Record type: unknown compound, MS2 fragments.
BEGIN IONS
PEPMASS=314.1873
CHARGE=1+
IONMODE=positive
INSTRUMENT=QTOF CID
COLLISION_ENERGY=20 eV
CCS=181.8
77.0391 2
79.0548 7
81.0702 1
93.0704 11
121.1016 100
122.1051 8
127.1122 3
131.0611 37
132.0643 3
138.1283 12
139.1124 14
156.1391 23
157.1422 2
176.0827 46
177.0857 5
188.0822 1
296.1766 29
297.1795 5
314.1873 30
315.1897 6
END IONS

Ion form [M+H]+; neutral M computed as 314.1873 - 1.0073 = 313.1800.
Only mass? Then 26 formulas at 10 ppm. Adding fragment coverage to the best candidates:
C15H24FN3O3 -0.5 ppm, 55%
C18H23N3O2 +3.2 ppm, 91%
C8H21F2N9O2 +4.5 ppm, 60%
C13H24ClN7 +5.9 ppm, 57%
C11H20FN9O +8.1 ppm, 91%
Rather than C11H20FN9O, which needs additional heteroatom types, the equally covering C18H23N3O2 is selected (+3.2 ppm, RDBE 9).
Fragment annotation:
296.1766 C18H22N3O+, loss of water (H2O)
176.0827 C9H10N3O+, loss of C9H14O
156.1391 C9H18NO+, loss of C9H6N2O
131.0611 C8H7N2+, loss of C10H17NO2
121.1016 C9H13+, loss of C9H11N3O2
Observed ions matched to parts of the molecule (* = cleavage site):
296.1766 *C1CCN(C(=O)CNc2ccc(C#N)cc2)C12CCCCC2
176.0827 *N(*)C(=O)CNc1ccc(C#N)cc1
156.1391 *N1CCC(O)C12CCCCC2
131.0611 *CNc1ccc(C#N)cc1
Annotation: N#Cc1ccc(NCC(=O)N2CCC(O)C23CCCCC3)cc1, C18H23N3O2
